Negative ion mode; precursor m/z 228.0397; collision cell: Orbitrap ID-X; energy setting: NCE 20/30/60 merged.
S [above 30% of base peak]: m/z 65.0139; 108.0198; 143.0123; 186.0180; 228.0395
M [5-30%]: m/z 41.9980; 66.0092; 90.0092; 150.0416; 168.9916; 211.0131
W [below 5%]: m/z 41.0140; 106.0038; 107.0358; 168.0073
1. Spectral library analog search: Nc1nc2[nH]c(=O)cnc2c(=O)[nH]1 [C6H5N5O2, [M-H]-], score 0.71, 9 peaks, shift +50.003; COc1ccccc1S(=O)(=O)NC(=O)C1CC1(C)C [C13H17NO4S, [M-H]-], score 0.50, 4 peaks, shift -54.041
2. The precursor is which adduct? [M-H]-
3. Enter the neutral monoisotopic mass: 229.0479
4. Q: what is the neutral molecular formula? C6H8ClN7O
5. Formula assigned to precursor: C6H7ClN7O-
6. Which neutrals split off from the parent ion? H3N (ammonia) to 211.0131
7. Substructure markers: 41.9980 = cyanate
8. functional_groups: guanidine, aryl chloride
9. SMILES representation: NC(N)=NC(=O)c1nc(Cl)c(N)nc1N
10. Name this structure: Amiloride
